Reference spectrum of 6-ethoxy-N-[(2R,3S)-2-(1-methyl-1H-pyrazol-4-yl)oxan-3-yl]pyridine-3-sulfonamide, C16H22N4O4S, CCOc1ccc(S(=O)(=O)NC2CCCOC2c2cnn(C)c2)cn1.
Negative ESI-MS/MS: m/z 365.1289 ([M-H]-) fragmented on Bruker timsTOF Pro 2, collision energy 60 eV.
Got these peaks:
major, over 30%: 93.023,94.030 [C5H4NO-],107.038,122.061 [C7H8NO-],173.002 [C5H5N2O3S-]
moderate, 5 to 30%: 76.021 [C5H2N-],108.033 [C5H4N2O-],109.017,120.045 [C7H6NO-],157.992 [C5H4NO3S-],186.024 [C7H8NO3S-],201.035
